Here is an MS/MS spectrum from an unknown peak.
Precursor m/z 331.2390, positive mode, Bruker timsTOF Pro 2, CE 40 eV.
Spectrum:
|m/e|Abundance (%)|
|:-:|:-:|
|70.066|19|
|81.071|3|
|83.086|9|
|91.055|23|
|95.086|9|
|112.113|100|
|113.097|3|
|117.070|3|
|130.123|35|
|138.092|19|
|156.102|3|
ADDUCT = [M+H]+
NEUTRAL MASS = 330.2307
PRECURSOR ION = C20H31N2O2+
FRAGMENTS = 138.092 C8H12NO+; 130.123 C7H16NO+; 112.113 C7H14N+; 91.055 C7H7+; 70.066 C4H8N+
DIAGNOSTIC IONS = 91.055 = benzyl/tropylium
FORMULA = C20H30N2O2
RDBE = 7
GROUPS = alcohol; urea; benzene ring; piperidine
SMILES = CC1(C)CN(C(=O)NC2CCCC(c3ccccc3)C2)CCC1O
